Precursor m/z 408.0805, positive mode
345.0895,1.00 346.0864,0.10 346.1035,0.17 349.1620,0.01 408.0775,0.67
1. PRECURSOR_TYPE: [M+Na]+
2. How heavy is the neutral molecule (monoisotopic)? 385.0919
3. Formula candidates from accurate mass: C19H19N3O2S2 (-1.5 ppm), C18H19Cl2F2N3 (-2.9 ppm), C12H20ClN3O9 (+6.4 ppm), C23H15NO5 (-9.7 ppm); 152 CHNOPSFCl formulas within 10 ppm
4. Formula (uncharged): C19H19N3O2S2
5. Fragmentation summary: 345.0895 C18H16N3NaOS+
6. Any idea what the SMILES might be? Cc1ccc(-c2nnc(NC(=O)c3cccc(CS(C)=O)c3)s2)c(C)c1
7. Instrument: Bruker timsTOF Pro 2
8. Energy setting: 20 eV
9. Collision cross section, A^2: 203.8
